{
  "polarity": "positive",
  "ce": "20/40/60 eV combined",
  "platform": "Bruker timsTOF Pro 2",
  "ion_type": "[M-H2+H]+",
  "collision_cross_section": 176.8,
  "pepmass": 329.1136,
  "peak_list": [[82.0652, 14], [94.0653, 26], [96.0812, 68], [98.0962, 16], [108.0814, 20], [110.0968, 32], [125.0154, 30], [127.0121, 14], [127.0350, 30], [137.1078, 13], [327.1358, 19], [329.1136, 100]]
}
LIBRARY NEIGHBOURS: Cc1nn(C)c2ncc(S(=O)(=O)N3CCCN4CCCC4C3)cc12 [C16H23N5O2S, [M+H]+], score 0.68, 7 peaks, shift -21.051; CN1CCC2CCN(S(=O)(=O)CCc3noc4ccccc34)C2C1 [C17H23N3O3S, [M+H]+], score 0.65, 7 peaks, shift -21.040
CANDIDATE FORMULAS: C23H16F2 (-0.1 ppm), C15H20F2N2O2S (+1.9 ppm), C9H22N4O7S (+3.2 ppm), C15H23O6P (-3.8 ppm), C12H24F2N2O2S2 (-8.3 ppm); 64 CHNOPSFCl formulas within 10 ppm
FORMULA: C15H20F2N2O2S
FRAGMENTS: 127.0350 C7H5F2+; 110.0968 C7H12N+; 96.0812 C6H10N+
GROUPS: tertiary amine; sulfonamide; benzene ring; pyrrolidine
SMILES: CN1CCC2(CCN(S(=O)(=O)c3ccc(C(F)F)cc3)C2)C1
